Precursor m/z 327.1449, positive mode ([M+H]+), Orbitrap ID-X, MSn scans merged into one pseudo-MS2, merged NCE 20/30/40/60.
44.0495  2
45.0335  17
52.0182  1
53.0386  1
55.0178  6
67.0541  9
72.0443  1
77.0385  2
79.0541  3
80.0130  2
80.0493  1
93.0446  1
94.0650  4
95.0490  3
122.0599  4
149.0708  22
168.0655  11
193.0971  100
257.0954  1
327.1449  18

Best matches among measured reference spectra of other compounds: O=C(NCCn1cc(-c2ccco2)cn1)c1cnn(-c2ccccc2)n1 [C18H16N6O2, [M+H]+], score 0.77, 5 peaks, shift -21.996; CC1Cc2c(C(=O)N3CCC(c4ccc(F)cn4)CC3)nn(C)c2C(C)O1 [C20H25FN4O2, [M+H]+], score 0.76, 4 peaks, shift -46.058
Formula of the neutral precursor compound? C17H18N4O3
Precursor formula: C17H19N4O3+
Write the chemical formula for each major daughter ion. 193.0971 C10H13N2O2+; 149.0708 C8H9N2O+; 55.0178 C3H3O+
Sum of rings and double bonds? 11
Assigned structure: c1cocc1-c1cnn(CCNC(=O)c2noc3c2CCCC3)c1
